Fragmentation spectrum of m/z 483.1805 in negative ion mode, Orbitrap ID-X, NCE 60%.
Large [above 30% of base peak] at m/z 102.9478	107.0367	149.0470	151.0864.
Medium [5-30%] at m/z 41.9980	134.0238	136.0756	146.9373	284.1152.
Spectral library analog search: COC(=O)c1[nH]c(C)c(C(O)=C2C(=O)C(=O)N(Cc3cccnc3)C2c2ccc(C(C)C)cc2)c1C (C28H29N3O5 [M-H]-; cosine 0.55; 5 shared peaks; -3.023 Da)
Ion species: [M-H]-
Neutral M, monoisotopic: 484.1877
Top-ranked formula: C25H29ClN4O4
Which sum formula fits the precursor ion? C25H28ClN4O4-
Assign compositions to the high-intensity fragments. 41.9980 CNO-
